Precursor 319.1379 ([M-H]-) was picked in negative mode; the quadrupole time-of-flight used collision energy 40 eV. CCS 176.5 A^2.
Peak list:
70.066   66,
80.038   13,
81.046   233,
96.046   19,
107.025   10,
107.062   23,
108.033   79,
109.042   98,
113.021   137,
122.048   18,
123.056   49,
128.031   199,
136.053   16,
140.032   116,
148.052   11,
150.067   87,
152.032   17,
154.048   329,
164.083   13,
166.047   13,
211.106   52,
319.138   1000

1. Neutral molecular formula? C16H18F2N4O
2. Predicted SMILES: Cc1[nH]ncc1C(=O)N1CCCN(c2ccc(F)c(F)c2)CC1
